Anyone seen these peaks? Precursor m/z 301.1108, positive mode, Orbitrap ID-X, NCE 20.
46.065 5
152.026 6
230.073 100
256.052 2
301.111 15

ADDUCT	[M+H]+
FORMULA	C17H17ClN2O
PRECURSOR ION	C17H18ClN2O+
FRAGMENTS	230.073 C14H13ClN+, 152.026 C8H7ClN+, 46.065 C2H8N+
CLASS	Benzoxazines
SMILES	CCN=C1Nc2ccc(Cl)cc2C(C)(c2ccccc2)O1
